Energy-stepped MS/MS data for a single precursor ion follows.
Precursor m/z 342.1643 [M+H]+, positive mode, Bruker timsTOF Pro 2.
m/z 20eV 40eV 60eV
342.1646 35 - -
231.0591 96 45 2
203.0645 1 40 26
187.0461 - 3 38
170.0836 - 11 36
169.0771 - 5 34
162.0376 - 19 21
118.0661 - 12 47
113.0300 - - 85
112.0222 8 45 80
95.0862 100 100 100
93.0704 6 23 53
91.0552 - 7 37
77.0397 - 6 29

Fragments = 231.0591 C12H11N2OS+; 203.0645 C11H11N2S+; 187.0461 C11H9NS+; 170.0836 C11H10N2+; 169.0771 C11H9N2+; 118.0661 C8H8N+; 113.0300 C5H7NS+; 112.0222 C5H6NS+
Formula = C19H23N3OS
Smiles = Cc1csc(CNc2cccc(C(=O)NC(C3CC3)C3CC3)c2)n1
